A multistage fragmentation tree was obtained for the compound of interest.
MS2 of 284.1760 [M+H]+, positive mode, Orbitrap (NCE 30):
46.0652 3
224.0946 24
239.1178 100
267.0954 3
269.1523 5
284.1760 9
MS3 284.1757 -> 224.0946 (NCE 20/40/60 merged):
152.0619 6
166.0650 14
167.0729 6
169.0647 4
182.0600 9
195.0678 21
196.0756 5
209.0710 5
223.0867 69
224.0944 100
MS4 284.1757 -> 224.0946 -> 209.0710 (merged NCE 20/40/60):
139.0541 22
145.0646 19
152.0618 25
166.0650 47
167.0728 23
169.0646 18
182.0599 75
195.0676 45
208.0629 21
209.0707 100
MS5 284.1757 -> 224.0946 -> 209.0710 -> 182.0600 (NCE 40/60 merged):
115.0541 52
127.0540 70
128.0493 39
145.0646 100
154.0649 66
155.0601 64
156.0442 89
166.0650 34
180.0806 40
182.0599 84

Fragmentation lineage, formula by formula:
C17H22N3O+ -(C3H10N)-> C14H12N2O+ -(CH3)-> C13H9N2O+ -(CHN)-> C12H8NO+
Question: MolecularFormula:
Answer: C17H21N3O
Question: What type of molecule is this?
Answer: Biphenyls and derivatives
Question: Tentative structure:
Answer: CN(C)C(=O)Nc1cccc(-c2ccc(N(C)C)cc2)c1
Question: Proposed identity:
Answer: Atglistatin
